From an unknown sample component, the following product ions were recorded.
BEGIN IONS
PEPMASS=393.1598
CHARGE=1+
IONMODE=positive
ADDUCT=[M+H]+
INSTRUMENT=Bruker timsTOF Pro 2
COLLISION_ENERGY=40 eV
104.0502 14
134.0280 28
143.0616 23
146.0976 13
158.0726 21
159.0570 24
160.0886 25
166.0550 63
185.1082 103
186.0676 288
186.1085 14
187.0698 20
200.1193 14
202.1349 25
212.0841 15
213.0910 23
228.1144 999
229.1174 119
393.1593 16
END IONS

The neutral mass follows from [M+H]+ as 393.1598 - 1.0073 = 392.1525 Da.
Accurate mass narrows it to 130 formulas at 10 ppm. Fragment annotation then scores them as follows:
C17H22FN6O2P -0.2 ppm, 99%
C16H18F2N8O2 +1.1 ppm, 100%
C18H24N4O4S +1.8 ppm, 100%
C13H19F3N8O3 -1.8 ppm, 100%
Candidates C18H24N4O4S and C16H18F2N8O2 explain the spectrum equally; C18H24N4O4S is correct (+1.8 ppm, RDBE 9).
How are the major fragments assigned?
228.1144 C13H14N3O+, loss of C5H11NO3S
186.0676 C10H8N3O+, loss of C8H17NO3S
185.1082 C12H13N2+, loss of C6H12N2O4S
166.0550 C5H12NO3S+, loss of C13H13N3O
Substructures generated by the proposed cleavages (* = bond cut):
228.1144 *C(=O)Nc1cnn(-c2ccccc2)c1C(C)C
186.0676 *C(=O)Nc1cnn(-c2ccccc2)c1*
185.1082 *c1cnn(-c2ccccc2)c1C(C)C
166.0550 *NC1CS(=O)(=O)CC1OC
Pretty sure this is 3-(4-methoxy-1,1-dioxo-1lambda6-thiolan-3-yl)-1-[1-phenyl-5-(propan-2-yl)-1H-pyrazol-4-yl]urea, C18H24N4O4S, SMILES COC1CS(=O)(=O)CC1NC(=O)Nc1cnn(-c2ccccc2)c1C(C)C.
